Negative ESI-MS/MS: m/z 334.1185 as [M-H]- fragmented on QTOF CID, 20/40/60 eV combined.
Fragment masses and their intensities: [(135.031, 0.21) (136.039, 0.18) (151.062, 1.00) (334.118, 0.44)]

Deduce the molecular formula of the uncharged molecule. C14H18ClN7O. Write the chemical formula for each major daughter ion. 151.062 C6H7N4O-, 135.031 C5H3N4O-. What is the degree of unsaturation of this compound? 9. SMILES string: CC(C)c1nnc(NC(=O)c2nc(N3CCCC3)ncc2Cl)[nH]1.
